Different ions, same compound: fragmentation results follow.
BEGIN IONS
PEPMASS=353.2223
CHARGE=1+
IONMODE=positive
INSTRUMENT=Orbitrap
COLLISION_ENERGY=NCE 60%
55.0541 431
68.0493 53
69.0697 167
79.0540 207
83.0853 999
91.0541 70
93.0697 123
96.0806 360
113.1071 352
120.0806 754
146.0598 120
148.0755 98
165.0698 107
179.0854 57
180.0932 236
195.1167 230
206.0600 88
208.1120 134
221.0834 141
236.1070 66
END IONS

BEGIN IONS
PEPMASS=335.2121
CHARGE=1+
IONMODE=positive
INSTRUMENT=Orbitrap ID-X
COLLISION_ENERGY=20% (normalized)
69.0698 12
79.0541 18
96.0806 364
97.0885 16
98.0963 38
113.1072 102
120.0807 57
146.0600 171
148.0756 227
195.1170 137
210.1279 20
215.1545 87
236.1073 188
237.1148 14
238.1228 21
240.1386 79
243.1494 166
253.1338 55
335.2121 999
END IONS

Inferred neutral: 352.2150 from 353.2223 as [M+H]+, 352.2154 from 335.2121 as [M+H-H2O]+
FORMULA	C22H28N2O2
FRAGMENTS	from the [M+H]+ precursor, 120.0806 C8H10N+; 113.1071 C6H13N2+; 96.0806 C6H10N+; 83.0853 C6H11+; 55.0541 C4H7+
NAME	N'-cyclohexyl-2-hydroxy-2,2-bis(4-methylphenyl)acetohydrazide
SMILES	Cc1ccc(C(O)(C(=O)NNC2CCCCC2)c2ccc(C)cc2)cc1
